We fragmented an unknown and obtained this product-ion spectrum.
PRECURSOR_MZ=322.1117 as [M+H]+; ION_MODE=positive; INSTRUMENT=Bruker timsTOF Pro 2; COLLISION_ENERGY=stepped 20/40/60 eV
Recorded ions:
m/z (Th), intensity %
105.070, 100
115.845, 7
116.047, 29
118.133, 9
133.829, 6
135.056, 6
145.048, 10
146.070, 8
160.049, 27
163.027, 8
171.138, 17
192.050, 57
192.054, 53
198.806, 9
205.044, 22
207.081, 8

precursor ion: C16H20NO4S+
fragments: 105.070 C8H9+
formula: C16H19NO4S
rdbe: 8
smiles: COc1ccccc1C1CCCN1S(=O)(=O)c1ccc(C)o1
name: 2-(2-methoxyphenyl)-1-[(5-methylfuran-2-yl)sulfonyl]pyrrolidine
